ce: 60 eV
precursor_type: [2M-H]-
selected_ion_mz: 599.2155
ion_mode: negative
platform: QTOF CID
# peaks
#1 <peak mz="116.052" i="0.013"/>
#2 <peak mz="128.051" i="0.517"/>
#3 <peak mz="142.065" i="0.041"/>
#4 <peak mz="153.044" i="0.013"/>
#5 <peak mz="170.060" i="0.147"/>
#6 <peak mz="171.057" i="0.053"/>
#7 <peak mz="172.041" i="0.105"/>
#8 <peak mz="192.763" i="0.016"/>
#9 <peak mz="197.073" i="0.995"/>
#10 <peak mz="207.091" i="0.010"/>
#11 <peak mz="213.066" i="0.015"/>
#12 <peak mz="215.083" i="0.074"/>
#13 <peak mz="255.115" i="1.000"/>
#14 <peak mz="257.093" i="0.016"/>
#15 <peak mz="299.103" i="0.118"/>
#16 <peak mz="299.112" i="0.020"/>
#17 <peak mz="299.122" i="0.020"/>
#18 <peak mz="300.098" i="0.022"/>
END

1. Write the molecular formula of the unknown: C16H16N2O4
2. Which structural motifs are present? carboxylic acid, amide, benzene ring, pyridine, morpholine
3. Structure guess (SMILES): c1(C(=O)N2CCOCC2CC(=O)O)ccc2ncccc2c1
